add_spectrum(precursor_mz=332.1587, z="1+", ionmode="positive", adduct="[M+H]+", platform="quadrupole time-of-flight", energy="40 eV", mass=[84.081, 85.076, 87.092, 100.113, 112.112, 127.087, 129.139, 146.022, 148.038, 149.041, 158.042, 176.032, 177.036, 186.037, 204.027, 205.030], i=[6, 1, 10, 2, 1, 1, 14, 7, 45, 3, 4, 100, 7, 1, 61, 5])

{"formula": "C15H20F3N3O2", "smiles": "CC1CN(C(=O)Cn2cccc(C(F)(F)F)c2=O)CC1N(C)C"}
